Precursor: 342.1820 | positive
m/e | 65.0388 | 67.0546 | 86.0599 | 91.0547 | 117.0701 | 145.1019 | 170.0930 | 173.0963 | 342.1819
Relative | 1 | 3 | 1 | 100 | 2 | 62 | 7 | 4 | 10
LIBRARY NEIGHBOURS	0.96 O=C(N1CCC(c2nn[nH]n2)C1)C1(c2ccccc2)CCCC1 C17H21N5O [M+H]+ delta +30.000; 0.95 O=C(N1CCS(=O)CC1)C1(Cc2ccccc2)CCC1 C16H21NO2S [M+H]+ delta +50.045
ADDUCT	[M+H]+
CANDIDATE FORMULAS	C16H24FN3O4 (-1.1 ppm), C10H25FN7O3P (+2.0 ppm), C19H23N3O3 (+2.3 ppm), C14H23F4N3O2 (+6.1 ppm); 41 CHNOPSFCl formulas within 10 ppm
FORMULA	C19H23N3O3
PRECURSOR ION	C19H24N3O3+
DIAGNOSTIC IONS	91.0547 = benzyl/tropylium
RDBE	10
GROUPS	amide; benzene ring; morpholine
SMILES	Cc1nnc(C2CN(C(=O)C3(Cc4ccccc4)CCC3)CCO2)o1
INSTRUMENT	Bruker timsTOF Pro 2
COLLISION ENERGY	stepped 20/40/60 eV
CCS	170.5
